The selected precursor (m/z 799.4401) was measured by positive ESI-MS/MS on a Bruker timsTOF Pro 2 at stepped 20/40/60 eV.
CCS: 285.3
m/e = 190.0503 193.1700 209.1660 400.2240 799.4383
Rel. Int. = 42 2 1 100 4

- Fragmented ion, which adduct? [2M+H]+
- what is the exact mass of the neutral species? 399.2158
- Neutral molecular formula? C22H29N3O4
- Give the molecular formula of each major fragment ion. 400.2240 C22H30N3O4+, 190.0503 C10H8NO3+
- Give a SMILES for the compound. O=C(c1ccc(N2CCOC2=O)cc1)N1CCC(C(=O)N2CCCCCC2)CC1
